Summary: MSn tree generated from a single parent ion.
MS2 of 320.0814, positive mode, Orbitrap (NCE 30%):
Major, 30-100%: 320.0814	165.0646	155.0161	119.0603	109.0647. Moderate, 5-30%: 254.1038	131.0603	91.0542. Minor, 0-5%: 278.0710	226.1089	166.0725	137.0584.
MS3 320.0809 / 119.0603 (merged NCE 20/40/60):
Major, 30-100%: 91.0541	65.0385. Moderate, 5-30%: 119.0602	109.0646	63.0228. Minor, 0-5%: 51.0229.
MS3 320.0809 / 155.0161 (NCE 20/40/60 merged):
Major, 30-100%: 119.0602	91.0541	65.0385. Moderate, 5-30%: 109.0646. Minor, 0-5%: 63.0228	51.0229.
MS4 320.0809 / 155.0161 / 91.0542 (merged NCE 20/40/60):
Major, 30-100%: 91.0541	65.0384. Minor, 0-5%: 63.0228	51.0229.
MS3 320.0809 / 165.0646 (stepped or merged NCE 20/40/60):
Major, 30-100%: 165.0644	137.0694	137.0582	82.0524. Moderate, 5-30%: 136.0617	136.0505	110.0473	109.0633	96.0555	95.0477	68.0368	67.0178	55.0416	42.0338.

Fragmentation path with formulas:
C13H14N5O3S+, minus C6H7N5O gives C7H7O2S+, minus O2S gives C7H7+
C13H14N5O3S+, minus C7H7O2S gives C6H7N5O+
Adduct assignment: [M+H]+
Which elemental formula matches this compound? C13H13N5O3S
Write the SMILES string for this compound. Cc1ccc(S(=O)(=O)Nc2nc3nc(C)cc(=O)n3[nH]2)cc1
